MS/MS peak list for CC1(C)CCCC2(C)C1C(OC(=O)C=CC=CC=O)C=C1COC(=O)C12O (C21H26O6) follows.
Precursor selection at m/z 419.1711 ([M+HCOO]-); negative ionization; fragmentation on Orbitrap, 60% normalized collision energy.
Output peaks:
30-100% | 44.998 [CHO2-]
5-30% | 81.034 [C5H5O-]
0-5% | 125.024 [C6H5O3-]
